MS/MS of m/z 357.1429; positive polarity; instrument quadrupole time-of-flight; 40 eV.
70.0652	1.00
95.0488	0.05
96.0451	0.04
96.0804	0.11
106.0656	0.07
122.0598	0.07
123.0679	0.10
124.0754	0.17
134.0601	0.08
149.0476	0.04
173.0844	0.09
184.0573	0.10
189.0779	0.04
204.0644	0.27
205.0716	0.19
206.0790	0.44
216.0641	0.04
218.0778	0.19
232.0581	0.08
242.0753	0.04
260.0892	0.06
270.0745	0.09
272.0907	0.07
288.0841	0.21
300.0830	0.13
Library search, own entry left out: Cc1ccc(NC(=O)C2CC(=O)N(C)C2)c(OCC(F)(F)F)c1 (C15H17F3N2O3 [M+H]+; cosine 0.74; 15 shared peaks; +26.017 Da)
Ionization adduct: [M+H]+
Formula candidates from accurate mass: C17H19F3N2O3 (+2.4 ppm), C15H21F5N2S (+3.0 ppm), C12H20N8O3S (-6.4 ppm), C12H22F2N4O4S (+7.4 ppm), C16H27Cl2FO3 (+9.8 ppm); 80 CHNOPSFCl formulas within 10 ppm
Elemental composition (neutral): C17H19F3N2O3
What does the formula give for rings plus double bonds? 8
Which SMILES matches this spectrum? O(CC(F)(F)F)c1cc(C)ccc1NC(=O)C1CC(=O)N(C2CC2)C1
